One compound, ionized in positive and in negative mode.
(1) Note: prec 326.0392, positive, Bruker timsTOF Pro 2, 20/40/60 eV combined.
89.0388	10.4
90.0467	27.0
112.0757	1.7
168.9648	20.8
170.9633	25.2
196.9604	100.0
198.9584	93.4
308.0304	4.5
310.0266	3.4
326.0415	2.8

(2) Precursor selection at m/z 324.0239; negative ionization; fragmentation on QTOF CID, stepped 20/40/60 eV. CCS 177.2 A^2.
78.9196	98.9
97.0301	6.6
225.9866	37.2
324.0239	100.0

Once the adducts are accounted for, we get 325.0319 from 326.0392 as [M+H]+; 325.0312 from 324.0239 as [M-H]-.
Question: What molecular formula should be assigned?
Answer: C14H16BrNO3
Question: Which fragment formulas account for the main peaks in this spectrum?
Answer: from the [M-H]- precursor, 225.9866 C9H9BrNO-; 97.0301 C5H5O2-; 78.9196 Br-
Question: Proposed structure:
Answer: Cc1ccc(C(=O)N(C)C2CC(C(=O)O)C2)c(Br)c1
